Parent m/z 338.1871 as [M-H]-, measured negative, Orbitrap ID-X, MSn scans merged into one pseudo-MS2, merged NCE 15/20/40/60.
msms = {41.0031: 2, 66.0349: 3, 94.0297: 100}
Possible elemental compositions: C20H25N3O2 (-0.9 ppm), C15H25F4N3O (+3.0 ppm), C15H28F3N3S (-3.6 ppm), C13H22FN9O (+3.7 ppm), C17H26FN3O3 (-4.3 ppm); 13 CHNOPSFCl formulas within 5 ppm. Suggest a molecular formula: C20H25N3O2. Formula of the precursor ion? C20H24N3O2-. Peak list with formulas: 94.0297 C5H4NO-. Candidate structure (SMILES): Cc1cc(C)cc(NC(=O)N2CCCC(COc3ccncc3)C2)c1.
